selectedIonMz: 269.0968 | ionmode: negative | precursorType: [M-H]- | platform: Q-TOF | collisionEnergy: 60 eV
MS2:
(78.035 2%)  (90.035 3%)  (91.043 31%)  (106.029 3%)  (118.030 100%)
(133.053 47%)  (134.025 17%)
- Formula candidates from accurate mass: C12H18N2O3S (+1.0 ppm), C20H14O (-1.4 ppm), C14H19ClO3 (+6.7 ppm), C8H18N2O8 (-8.3 ppm), C12H15FN2O4 (+9.2 ppm); 29 CHNOPSFCl formulas within 10 ppm
- what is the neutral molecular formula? C12H18N2O3S
- Identify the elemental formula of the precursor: C12H17N2O3S-
- Main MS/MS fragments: 133.053 C8H7NO-, 118.030 C7H4NO-, 91.043 C6H5N-
- Resolved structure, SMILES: CCN(CC)S(=O)(=O)c1ccc(NC(C)=O)cc1
- Compound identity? N-[4-(diethylsulfamoyl)phenyl]acetamide
